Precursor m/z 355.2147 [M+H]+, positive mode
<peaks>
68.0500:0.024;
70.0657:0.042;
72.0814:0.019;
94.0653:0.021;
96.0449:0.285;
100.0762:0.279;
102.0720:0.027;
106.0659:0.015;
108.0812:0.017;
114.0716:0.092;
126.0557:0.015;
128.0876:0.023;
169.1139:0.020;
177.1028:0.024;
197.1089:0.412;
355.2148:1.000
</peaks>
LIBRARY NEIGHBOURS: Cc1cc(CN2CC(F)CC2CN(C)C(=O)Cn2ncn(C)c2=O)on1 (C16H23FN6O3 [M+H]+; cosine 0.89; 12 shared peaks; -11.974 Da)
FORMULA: C17H27FN4O3
PRECURSOR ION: C17H28FN4O3+
FRAGMENTS: 197.1089 C10H14FN2O+; 100.0762 C5H10NO+; 96.0449 C5H6NO+
DIAGNOSTIC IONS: 100.0762 = methylene-morpholinium; 70.0657 = pyrrolinium (proline/pyrrolidine immonium)
GROUPS: amide; tertiary amine; morpholine; pyrrolidine
SMILES: Cc1cc(CN2CC(F)CC2CN(C)C(=O)C2CN(C)CCO2)on1
INSTRUMENT: Bruker timsTOF Pro 2
COLLISION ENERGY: stepped 20/40/60 eV
CCS: 176.4
